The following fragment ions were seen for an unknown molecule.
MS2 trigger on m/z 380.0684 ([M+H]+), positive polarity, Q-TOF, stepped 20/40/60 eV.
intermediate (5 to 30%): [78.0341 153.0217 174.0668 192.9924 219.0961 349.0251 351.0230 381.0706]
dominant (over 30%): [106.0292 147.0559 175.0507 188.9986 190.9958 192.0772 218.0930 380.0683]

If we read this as [M+H]+, the neutral should be 380.0684 - 1.0073 = 379.0611 Da.
158 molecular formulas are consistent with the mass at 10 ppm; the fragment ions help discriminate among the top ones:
C10H12F3N9S2 +0.5 ppm, 95%
C16H11F2N3O6 -1.2 ppm, 95%
C16H15Cl2N5O2 +2.2 ppm, 95%
C11H17N5O6S2 -2.4 ppm, 95%
In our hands C16H15Cl2N5O2 and C10H12F3N9S2 covered the product ions equally; we went with C16H15Cl2N5O2 (+2.2 ppm, RDBE 11).
Can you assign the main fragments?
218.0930 C11H12N3O2+, loss of C5H4Cl2N2
192.0772 C9H10N3O2+, loss of C7H6Cl2N2
188.9986 C7H7Cl2N2+, loss of C9H9N3O2
175.0507 C9H7N2O2+, loss of C7H9Cl2N3
147.0559 C8H7N2O+, loss of C8H9Cl2N3O
Which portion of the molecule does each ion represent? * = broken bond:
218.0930 *CCNC(=O)c1cc(C)nc2onc(C)c12
192.0772 *NC(=O)c1cc(C)nc2onc(C)c12
188.9986 *CCNc1ncc(Cl)cc1Cl
175.0507 *C(=O)c1cc(C)nc2onc(C)c12
All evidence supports C16H15Cl2N5O2 with the connectivity Cc1cc(C(=O)NCCNc2ncc(Cl)cc2Cl)c2c(C)noc2n1.
